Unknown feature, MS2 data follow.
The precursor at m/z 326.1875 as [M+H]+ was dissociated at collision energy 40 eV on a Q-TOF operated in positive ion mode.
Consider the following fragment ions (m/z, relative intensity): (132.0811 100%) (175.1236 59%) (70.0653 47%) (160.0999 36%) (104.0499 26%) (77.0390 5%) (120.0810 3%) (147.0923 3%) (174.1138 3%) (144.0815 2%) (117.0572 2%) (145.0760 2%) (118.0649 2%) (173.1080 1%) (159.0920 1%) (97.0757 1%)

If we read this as [M+H]+, the neutral should be 326.1875 - 1.0073 = 325.1802 Da.
26 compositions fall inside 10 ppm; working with C19H23N3O2 (+3.7 ppm; RDBE 10).
The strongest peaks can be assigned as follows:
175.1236 C11H15N2+, loss of C8H9NO2
160.0999 C10H12N2+, loss of C9H12NO2
132.0811 C9H10N+, loss of C10H14N2O2
120.0810 C8H10N+, loss of C11H14N2O2
104.0499 C7H6N+, loss of C12H18N2O2
77.0390 C6H5+, loss of C13H19N3O2; phenyl
70.0653 C4H8N+, loss of C15H16N2O2
Spectrum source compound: COc1ccccc1NC(=O)CN1CCN(c2ccccc2)CC1, C19H23N3O2.
